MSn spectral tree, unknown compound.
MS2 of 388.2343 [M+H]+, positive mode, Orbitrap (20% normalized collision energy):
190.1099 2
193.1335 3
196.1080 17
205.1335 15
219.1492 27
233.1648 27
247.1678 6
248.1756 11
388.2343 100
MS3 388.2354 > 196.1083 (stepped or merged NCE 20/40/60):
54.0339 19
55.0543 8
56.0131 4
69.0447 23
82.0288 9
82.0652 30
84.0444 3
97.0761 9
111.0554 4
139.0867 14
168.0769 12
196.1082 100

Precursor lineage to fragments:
C20H30N5O3+ -(C11H16N2O)-> C9H14N3O2+
What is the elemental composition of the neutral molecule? C20H29N5O3. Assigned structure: COc1ccccc1N1CCN(CCCNc2cc(=O)n(C)c(=O)n2C)CC1. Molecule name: urapidil.
